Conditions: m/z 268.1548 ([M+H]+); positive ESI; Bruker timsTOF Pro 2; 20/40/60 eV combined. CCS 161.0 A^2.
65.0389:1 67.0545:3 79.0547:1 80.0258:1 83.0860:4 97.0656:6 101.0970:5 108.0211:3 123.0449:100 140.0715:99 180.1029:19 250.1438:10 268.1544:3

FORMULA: C14H21NO4
FRAGMENTS: 250.1438 C14H20NO3+, 180.1029 C10H14NO2+, 140.0715 C7H10NO2+, 123.0449 C7H7O2+, 97.0656 C6H9O+
NEUTRAL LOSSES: H2O (water) to 250.1438
SMILES: CCc1ccc(C(=O)NC(C)(C)C(C)(C)C(=O)O)o1
